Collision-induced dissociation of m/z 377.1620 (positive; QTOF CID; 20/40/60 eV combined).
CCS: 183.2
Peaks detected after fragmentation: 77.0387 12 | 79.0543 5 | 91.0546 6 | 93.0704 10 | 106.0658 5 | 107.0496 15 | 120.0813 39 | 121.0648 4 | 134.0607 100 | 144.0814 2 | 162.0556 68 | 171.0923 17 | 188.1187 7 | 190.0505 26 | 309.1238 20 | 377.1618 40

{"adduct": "[M+H]+", "formula": "C21H20N4O3", "smiles": "O=C(CN1C(=O)COc2ccccc21)NCc1ccccc1Cn1cccn1"}
